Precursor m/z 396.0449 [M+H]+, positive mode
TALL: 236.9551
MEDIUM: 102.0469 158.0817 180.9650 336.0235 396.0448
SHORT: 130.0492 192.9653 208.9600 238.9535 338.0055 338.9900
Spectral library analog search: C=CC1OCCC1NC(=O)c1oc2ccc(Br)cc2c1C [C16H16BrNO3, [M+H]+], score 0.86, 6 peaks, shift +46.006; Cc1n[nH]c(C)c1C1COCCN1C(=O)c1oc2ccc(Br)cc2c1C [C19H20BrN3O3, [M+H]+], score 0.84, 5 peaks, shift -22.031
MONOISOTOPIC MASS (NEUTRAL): 395.0368
Candidate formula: C17H18BrNO5
Substance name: methyl (6R)-4-(5-bromo-3-methyl-1-benzofuran-2-carbonyl)-6-methylmorpholine-2-carboxylate
Predicted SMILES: COC(=O)C1CN(C(=O)c2oc3ccc(Br)cc3c2C)CC(C)O1
Instrument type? Bruker timsTOF Pro 2
CE: stepped 20/40/60 eV
Collision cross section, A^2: 183.6
